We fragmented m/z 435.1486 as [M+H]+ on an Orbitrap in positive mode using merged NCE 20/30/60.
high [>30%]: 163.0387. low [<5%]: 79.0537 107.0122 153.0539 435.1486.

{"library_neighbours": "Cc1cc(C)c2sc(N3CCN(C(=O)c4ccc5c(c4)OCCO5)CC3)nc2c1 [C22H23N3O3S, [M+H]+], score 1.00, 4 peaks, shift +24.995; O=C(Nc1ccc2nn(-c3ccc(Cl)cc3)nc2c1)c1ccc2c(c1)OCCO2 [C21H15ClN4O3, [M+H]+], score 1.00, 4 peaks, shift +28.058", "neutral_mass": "434.1413", "candidate_formulas": "C23H22N4O3S (+0.1 ppm), C15H18N10O6 (+0.6 ppm), C20H29ClFO5P (-2.7 ppm), C15H21ClF2N8O3 (+4.6 ppm); 108 CHNOPSFCl formulas within 5 ppm", "formula": "C23H22N4O3S", "fragments": "163.0387 C9H7O3+, 107.0122 C6H3O2+", "smiles": "Cc1cc(C)c2nc(N(CCn3cccn3)C(=O)c3ccc4c(c3)OCCO4)sc2c1"}
